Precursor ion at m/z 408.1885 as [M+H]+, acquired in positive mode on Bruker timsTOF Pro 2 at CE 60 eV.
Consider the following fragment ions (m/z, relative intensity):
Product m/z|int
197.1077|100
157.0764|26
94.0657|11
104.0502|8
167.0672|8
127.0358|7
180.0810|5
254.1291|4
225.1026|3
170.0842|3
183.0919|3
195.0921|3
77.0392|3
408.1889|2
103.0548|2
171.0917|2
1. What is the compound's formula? C24H23F2N3O
2. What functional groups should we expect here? amide, benzene ring, imidazole, aryl fluoride
3. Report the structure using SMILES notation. CC1c2cc(F)cc(F)c2CCN1C(=O)C1CCn2c(cnc2-c2ccccc2)C1
